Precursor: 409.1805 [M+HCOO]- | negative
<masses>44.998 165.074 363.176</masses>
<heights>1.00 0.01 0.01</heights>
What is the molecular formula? C19H28N2O3S. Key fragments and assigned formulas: 44.998 CHO2-. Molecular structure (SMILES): COC(=O)N1CCC(CNC(=O)Cc2ccc(SC(C)C)cc2)CC1. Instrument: Orbitrap ID-X. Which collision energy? NCE 20.
